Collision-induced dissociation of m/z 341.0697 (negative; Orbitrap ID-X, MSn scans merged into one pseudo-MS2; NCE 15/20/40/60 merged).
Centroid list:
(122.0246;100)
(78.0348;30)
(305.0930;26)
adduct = [M+Cl]-
formula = C18H14N2O3
groups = ester; amide; benzene ring; pyridine
smiles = O=C(COC(=O)c1cccnc1)Nc1ccc2ccccc2c1
name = 2-(naphthalen-2-ylamino)-2-oxoethyl pyridine-3-carboxylate
